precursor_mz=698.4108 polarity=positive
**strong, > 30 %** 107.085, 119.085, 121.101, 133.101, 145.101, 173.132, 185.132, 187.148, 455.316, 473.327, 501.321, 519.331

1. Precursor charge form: [M+NH4]+
2. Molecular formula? C36H56O12
3. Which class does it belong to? Triterpenoids
4. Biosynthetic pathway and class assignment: Terpenoids > Triterpenoids
5. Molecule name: Bartogenic acid 28-O-b-D-glucopyranosyl
6. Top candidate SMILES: CC1(C)CCC2(C(=O)OC3OC(CO)C(O)C(O)C3O)CCC3(C)C(=CCC4C5(C)CC(O)C(O)C(C)(C(=O)O)C5CCC43C)C2C1O
7. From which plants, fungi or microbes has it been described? Quercus robur, Barringtonia acutangula
8. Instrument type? Orbitrap ID-X
9. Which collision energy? merged NCE 15/20/60
